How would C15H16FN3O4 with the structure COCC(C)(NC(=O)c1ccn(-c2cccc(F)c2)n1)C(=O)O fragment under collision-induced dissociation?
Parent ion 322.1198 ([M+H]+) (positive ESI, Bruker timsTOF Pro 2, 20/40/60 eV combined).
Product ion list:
moz: 88.0759 relInt: 5, moz: 107.0301 relInt: 7, moz: 134.0410 relInt: 25, moz: 141.0457 relInt: 6, moz: 160.0439 relInt: 12, moz: 188.0627 relInt: 9, moz: 189.0466 relInt: 100, moz: 216.0939 relInt: 4, moz: 244.0880 relInt: 10, moz: 276.1145 relInt: 45, moz: 290.0938 relInt: 24, moz: 322.1202 relInt: 4
CCS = 173.8
